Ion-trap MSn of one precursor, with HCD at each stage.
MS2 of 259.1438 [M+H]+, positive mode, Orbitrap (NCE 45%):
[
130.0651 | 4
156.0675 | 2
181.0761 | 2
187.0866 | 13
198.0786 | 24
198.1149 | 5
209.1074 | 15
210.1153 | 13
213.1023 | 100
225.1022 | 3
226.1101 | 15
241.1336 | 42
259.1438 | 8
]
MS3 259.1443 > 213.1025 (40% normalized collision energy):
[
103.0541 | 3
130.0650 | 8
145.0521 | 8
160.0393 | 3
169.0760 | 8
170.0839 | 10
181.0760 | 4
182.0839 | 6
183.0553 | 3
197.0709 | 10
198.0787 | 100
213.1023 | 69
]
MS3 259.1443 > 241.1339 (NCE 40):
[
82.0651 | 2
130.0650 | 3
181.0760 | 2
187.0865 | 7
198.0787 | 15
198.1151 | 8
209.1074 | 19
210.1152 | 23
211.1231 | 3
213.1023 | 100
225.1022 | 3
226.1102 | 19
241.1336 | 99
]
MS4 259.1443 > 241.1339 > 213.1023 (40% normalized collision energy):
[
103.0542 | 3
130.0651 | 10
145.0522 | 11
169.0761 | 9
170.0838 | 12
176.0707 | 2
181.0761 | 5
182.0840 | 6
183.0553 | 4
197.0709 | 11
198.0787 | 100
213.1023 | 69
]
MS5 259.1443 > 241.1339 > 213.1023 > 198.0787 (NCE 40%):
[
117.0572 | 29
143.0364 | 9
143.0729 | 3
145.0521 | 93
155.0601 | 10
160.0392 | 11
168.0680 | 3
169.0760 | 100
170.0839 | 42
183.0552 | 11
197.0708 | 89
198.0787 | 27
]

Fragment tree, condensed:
C15H19N2O2+ -(C2H6O)-> C13H13N2O+
C15H19N2O2+ -(H2O)-> C15H17N2O+ -(C2H4)-> C13H13N2O+ -(CH3)-> C12H10N2O+
Question: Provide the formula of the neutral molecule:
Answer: C15H18N2O2
Question: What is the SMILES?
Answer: COc1cccc2c(N3CCCC(O)C3)nccc12
